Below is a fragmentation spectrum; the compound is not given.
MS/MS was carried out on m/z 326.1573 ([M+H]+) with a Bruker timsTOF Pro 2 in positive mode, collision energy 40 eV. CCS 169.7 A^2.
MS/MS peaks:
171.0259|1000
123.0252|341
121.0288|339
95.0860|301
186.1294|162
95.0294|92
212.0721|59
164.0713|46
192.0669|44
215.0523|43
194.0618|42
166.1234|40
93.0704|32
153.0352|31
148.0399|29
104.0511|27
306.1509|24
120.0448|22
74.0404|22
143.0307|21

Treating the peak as [M+H]+ leaves a neutral of 326.1573 - 1.0073 = 325.1500 Da.
Taking C17H21F2NO3 from the 33 candidates at 10 ppm (+3.3 ppm error, RDBE 7).
Candidate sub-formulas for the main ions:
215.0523 C10H9F2O3+, loss of C7H13N
212.0721 C10H11FNO3+, loss of C7H11F
192.0669 C10H10NO3+, loss of C7H12F2
171.0259 C8H5F2O2+, loss of C9H17NO
121.0288 C7H5O2+, loss of C10H17F2NO
95.0860 C7H11+, loss of C10H11F2NO3
95.0294 C6H4F+, loss of C11H18FNO3
Substructure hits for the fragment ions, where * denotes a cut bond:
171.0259 *C(=O)c1ccccc1OC(F)F
121.0288 *Oc1ccccc1C(*)=O
95.0860 *CC1(*)CCCCC1
Pretty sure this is 4-[2-(difluoromethoxy)benzoyl]-1-oxa-4-azaspiro[5.5]undecane, C17H21F2NO3, SMILES O=C(c1ccccc1OC(F)F)N1CCOC2(CCCCC2)C1.
